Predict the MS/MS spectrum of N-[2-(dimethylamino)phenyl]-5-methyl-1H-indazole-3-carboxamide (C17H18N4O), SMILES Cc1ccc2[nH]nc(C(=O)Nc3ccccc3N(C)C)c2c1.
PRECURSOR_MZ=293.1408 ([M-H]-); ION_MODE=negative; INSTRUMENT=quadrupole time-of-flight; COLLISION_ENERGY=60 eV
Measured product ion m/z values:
• 104.051 8 <C7H6N->
• 115.029 5 <C7H3N2->
• 116.037 7 <C7H4N2->
• 129.047 3 <C8H5N2->
• 130.054 83 <C8H6N2->
• 131.062 100 <C8H7N2->
Collision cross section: 177.3
